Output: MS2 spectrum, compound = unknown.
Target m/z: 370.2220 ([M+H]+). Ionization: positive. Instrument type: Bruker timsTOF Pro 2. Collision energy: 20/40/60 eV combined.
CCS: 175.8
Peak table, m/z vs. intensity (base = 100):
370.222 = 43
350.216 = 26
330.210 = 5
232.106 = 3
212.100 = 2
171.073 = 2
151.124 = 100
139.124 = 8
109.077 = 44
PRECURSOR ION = C18H27F3N5+
FRAGMENTS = 350.216 C18H26F2N5+; 151.124 C9H15N2+; 109.077 C6H9N2+
NEUTRAL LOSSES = FH (hydrogen fluoride) to 350.216
FORMULA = C18H26F3N5
RDBE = 7
SMILES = CCCn1nc(C)c(CNCC2CCc3nc(C(F)(F)F)cn3C2)c1C
